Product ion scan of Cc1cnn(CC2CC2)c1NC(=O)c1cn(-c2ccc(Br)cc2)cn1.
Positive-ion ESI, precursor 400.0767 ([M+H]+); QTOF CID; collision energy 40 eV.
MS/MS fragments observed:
Large, over 30%: [248.9662 [C10H6BrN2O+]]
Medium, 5 to 30%: [222.9869 [C9H8BrN2+], 234.9870, 266.9770, 328.0197 [C14H11BrN5+]]
Small, up to 5%: [170.0481 [C8H4N5+], 178.0975 [C9H12N3O+]]
